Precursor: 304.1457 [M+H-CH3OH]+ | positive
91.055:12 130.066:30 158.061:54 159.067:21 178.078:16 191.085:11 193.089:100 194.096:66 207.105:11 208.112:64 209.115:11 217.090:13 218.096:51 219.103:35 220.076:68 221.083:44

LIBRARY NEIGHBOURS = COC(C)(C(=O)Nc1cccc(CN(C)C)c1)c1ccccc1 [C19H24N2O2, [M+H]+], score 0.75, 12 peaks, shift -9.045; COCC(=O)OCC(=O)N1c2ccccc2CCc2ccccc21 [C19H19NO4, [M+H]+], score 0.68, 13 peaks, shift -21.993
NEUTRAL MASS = 335.1634
FORMULA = C20H21N3O2
GROUPS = amide; methoxy; benzene ring; pyrazole
SMILES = COC(C)(C(=O)Nc1cccc(Cn2cccn2)c1)c1ccccc1
INSTRUMENT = Bruker timsTOF Pro 2
COLLISION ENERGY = 40 eV
CCS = 172.3
